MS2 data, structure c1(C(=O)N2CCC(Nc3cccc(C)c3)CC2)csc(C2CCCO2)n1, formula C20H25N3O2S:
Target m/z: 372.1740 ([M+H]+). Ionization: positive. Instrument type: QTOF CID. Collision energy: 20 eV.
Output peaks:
BIG PEAKS, above 30% of base peak: 289.101	372.174	265.101
MID-SIZE PEAKS, 5-30%: 182.028	84.081	211.054	253.101
Collision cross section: 183.4
